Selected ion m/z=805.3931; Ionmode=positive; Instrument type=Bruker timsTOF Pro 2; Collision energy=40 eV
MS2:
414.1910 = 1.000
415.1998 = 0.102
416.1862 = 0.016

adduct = [2M+Na]+
formula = C22H25N5O2
fragments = 414.1910 C22H25N5NaO2+
